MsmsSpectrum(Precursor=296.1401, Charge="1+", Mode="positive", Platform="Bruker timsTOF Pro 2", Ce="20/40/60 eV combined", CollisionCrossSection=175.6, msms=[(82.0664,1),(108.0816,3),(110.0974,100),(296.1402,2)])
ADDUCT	[M+H]+
FORMULA	C17H17N3O2
FRAGMENTS	110.0974 C7H12N+
SMILES	c12ccccc1cc(-c1noc(C34CCCN3CCC4)n1)o2
